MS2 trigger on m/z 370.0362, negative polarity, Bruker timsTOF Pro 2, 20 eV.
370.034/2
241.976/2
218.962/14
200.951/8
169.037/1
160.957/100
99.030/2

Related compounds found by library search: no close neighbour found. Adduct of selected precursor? [M-H]-. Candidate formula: C15H15Cl2N3O4. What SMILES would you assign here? Cc1noc(C2COCCN2C(=O)COc2cc(Cl)ccc2Cl)n1.
